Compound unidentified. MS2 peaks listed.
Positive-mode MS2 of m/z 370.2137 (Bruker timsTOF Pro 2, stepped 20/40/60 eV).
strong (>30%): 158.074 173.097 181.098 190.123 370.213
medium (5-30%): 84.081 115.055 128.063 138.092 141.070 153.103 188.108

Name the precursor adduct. [M+H]+. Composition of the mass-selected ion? C21H28N3O3+. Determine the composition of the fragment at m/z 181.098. C9H13N2O2+. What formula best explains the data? C21H27N3O3. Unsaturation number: 10. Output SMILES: COc1ccc2c(c1)C1(CC1)CN(C(=O)NC1CC3CCCCN3C1=O)C2.
